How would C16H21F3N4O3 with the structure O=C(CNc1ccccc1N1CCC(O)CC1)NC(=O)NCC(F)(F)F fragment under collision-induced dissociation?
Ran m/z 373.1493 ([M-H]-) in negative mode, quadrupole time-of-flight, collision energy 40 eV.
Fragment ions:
ions = [(131.0611, 3), (147.0572, 7), (164.0822, 10), (231.1129, 2), (248.1412, 100)]
